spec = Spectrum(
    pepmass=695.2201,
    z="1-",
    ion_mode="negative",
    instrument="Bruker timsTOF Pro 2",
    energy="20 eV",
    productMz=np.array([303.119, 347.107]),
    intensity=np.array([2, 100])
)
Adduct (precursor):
[2M-H]-
Molecular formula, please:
C17H20N2O4S
Interpreted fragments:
347.107 C17H19N2O4S-
